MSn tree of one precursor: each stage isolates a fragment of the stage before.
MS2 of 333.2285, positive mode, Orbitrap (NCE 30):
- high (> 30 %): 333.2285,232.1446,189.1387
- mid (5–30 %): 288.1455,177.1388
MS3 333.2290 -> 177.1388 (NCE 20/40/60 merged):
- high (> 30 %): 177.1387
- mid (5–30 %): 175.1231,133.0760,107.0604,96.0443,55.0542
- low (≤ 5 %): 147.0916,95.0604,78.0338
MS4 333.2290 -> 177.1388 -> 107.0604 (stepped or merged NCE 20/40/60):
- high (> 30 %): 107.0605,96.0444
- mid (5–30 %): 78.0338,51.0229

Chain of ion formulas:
C18H29N4O2+ -(C7H12N2O2)-> C11H17N2+ -(C5H10)-> C6H7N2+
ADDUCT: [M+H]+
FORMULA: C18H28N4O2
SMILES: CC1CCN(c2ccc(CNC(=O)N3CCC(O)CC3)cn2)CC1
